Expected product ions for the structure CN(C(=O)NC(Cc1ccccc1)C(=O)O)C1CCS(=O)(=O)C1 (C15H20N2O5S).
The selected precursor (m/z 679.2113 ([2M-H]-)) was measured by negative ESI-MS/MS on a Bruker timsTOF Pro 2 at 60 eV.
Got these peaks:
221.093;0.046
190.051;0.927
164.072;1.000
147.045;0.569
103.055;0.051
91.055;0.034
